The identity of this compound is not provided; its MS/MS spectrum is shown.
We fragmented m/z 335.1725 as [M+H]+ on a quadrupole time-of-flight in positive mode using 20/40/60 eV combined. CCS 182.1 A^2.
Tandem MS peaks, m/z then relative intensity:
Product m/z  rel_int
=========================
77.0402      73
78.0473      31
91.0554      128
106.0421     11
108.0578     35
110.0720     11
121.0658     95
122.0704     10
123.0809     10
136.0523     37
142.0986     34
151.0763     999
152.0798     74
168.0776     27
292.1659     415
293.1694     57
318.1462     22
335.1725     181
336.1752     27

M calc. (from [M+H]+): 335.1725 - 1.0073 = 334.1652 Da
Got 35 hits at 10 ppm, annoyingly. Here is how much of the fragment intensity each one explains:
C13H23FN4O5 -0.1 ppm, 96%
C14H27N2O5P -1.6 ppm, 96%
C16H22N4O4 +3.3 ppm, 96%
C14H19FN8O -4.1 ppm, 96%
C11H23ClN8O2 +5.9 ppm, 96%
Tie-break: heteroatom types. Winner C16H22N4O4 (+3.3 ppm, RDBE 8); runner-up C13H23FN4O5 needs more element kinds.
Fragments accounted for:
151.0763 C9H11O2+, loss of C7H12N4O2
142.0986 C6H12N3O+, loss of C10H11NO3
136.0523 C6H6N3O+, loss of C10H17NO3
121.0658 C8H9O+, loss of C8H14N4O3
108.0578 C5H6N3+, loss of C11H17NO4
91.0554 C7H7+, loss of C9H16N4O4; benzyl/tropylium
77.0402 C6H5+, loss of C10H18N4O4; phenyl
For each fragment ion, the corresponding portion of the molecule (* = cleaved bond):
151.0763 *Cc1cc(OC)cc(OC)c1
142.0986 *Nc1ccn(CCOC)n1
136.0523 *CCn1ccc(NC(*)=O)n1
108.0578 *CCn1ccc(N*)n1
Best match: COCCn1ccc(NC(=O)NCc2cc(OC)cc(OC)c2)n1 [C16H22N4O4]
